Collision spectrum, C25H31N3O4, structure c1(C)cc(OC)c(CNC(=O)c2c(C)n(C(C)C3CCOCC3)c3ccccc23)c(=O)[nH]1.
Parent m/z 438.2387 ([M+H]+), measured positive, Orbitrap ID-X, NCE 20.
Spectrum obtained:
152.071 (1.000)
270.149 (0.257)
140.071 (0.073)
438.237 (0.041)
195.077 (0.021)
